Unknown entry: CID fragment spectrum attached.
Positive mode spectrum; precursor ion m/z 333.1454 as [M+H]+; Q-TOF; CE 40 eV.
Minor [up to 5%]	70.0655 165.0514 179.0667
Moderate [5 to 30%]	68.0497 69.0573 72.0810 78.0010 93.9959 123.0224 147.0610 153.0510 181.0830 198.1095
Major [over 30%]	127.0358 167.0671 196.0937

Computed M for [M+H]+: 333.1454 - 1.0073 = 332.1381
Mass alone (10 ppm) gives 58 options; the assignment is C15H22F2N2O2S, error +3.4 ppm, RDBE 5.
Identify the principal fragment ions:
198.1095 C11H14F2N+, loss of C4H9NO2S
196.0937 C11H12F2N+, loss of C4H11NO2S
181.0830 C11H11F2+, loss of C4H12N2O2S
167.0671 C10H9F2+, loss of C5H14N2O2S
153.0510 C9H7F2+, loss of C6H16N2O2S
127.0358 C7H5F2+, loss of C8H18N2O2S
123.0224 C2H7N2O2S+, loss of C13H16F2
93.9959 CH4NO2S+, loss of C14H19F2N
78.0010 CH4NOS+, loss of C14H19F2NO
Bond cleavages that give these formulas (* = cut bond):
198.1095 *N1CCCC(c2cc(F)ccc2F)C1
196.0937 *N1CCCC(c2cc(F)ccc2F)C1
181.0830 *CCCC(C*)c1cc(F)ccc1F
127.0358 *C(*)c1cc(F)ccc1F
Verdict: CC(C)N(C)S(=O)(=O)N1CCCC(c2cc(F)ccc2F)C1 (formula C15H22F2N2O2S).
